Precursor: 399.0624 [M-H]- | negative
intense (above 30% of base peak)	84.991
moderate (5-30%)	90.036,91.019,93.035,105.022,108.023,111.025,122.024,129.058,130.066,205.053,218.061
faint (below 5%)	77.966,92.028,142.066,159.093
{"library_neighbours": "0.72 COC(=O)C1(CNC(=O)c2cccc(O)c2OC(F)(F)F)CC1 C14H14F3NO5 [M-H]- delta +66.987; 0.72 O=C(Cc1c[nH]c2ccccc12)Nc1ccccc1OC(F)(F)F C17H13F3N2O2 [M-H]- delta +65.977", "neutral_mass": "400.0705", "candidate_formulas": "C17H15F3N2O4S (-2.0 ppm), C11H14F6N2O7 (-2.1 ppm), C20H17ClF4S (+5.3 ppm); 243 CHNOPSFCl formulas within 10 ppm", "formula": "C17H15F3N2O4S", "rdbe": "10", "groups": "phenol; sulfonamide; benzene ring; indole; trifluoromethyl", "name": "2-hydroxy-N-[2-(1H-indol-4-yl)ethyl]-6-(trifluoromethoxy)benzene-1-sulfonamide", "smiles": "O=S(=O)(NCCc1cccc2[nH]ccc12)c1c(O)cccc1OC(F)(F)F", "instrument": "Bruker timsTOF Pro 2", "collision_energy": "60 eV", "ccs": "184.1"}
